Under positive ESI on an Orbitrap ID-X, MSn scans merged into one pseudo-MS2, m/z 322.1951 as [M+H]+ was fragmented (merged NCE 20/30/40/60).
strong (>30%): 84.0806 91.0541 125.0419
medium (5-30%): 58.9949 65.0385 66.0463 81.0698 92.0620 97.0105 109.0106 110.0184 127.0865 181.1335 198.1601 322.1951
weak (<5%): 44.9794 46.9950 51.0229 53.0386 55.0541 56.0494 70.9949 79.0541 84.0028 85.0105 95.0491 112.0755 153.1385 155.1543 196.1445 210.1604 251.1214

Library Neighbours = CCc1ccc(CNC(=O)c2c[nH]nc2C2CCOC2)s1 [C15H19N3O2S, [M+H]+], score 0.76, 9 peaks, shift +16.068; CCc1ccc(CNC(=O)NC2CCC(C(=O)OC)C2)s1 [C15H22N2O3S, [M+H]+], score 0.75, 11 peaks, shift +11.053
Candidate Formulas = C17H27N3OS (+1.1 ppm), C16H29ClFNO2 (+2.3 ppm), C15H29FNO3P (+2.8 ppm), C14H25F6N (-4.0 ppm); 10 CHNOPSFCl formulas within 5 ppm
Formula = C17H27N3OS
Groups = tertiary amine; urea; piperidine; pyrrolidine; thiophene
Smiles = C1CC(N2CCCC2)CN(C(=O)NCc2ccc(CC)s2)C1
